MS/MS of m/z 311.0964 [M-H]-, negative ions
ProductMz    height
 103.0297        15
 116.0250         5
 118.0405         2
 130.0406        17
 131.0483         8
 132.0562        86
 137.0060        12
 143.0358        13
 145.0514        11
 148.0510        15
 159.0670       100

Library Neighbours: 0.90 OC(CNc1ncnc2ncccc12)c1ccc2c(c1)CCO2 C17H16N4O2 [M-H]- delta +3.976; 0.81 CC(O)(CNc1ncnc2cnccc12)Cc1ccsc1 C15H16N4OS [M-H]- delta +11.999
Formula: C16H16N4OS
Fragments: 159.0670 C8H7N4-; 143.0358 C7H3N4-; 137.0060 C7H5OS-; 132.0562 C7H6N3-; 130.0406 C7H4N3-
Smiles: CSc1ccc(C(O)CNc2ncnc3ncccc23)cc1
Instrument: Orbitrap ID-X
Collision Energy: NCE 60%
